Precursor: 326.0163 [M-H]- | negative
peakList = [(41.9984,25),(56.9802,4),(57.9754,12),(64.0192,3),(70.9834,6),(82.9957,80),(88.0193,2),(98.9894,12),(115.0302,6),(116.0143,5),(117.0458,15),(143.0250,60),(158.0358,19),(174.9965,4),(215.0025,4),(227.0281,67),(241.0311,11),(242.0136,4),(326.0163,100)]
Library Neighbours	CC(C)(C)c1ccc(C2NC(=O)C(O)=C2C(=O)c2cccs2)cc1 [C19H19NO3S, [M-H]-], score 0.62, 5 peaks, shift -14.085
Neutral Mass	327.0249
Candidate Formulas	C11H13ClF2NO4P (-0.9 ppm), C8H5F4N5O5 (+2.7 ppm), C14H9N5OS2 (-3.9 ppm), C21H7ClFN (-4.7 ppm); 44 CHNOPSFCl formulas within 5 ppm
Formula	C14H9N5OS2
Smiles	O=C(Nc1ccc(-c2nn3cnnc3s2)cc1)c1cccs1
Instrument	Orbitrap ID-X, MSn scans merged into one pseudo-MS2
Collision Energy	merged NCE 20/40/45/60
